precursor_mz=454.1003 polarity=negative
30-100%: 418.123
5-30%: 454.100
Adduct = [M+Cl]-
Candidate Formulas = C18H24F3N3OS2 (-0.9 ppm), C17H27Cl2N5OS (-1.0 ppm), C23H21N3O3S (+1.3 ppm), C14H30ClN3O5S2 (-1.5 ppm); 96 CHNOPSFCl formulas within 5 ppm
Formula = C23H21N3O3S
Fragments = 418.123 C23H20N3O3S-
Neutral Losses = ClH (hydrogen chloride) to 418.123
Smiles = COc1cccc(CCC(=O)Nc2ccc3c(c2)Sc2ncccc2C(=O)N3C)c1
Instrument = Orbitrap ID-X
Collision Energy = 15% (normalized)
